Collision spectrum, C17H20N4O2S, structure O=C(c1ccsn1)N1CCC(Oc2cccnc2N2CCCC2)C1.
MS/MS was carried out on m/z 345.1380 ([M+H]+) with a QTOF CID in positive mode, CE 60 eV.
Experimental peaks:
+++ over 30%: m/z 111.9857 [C4H2NOS+]	123.0558 [C6H7N2O+]	163.0874 [C9H11N2O+]	165.1026 [C9H13N2O+]
++ 5 to 30%: m/z 82.0292 [C4H4NO+]	83.9908 [C3H2NS+]	94.0290 [C5H4NO+]	111.0561	121.0400 [C6H5N2O+]	135.0560 [C7H7N2O+]
+ up to 5%: m/z 95.0365	96.0450 [C5H6NO+]
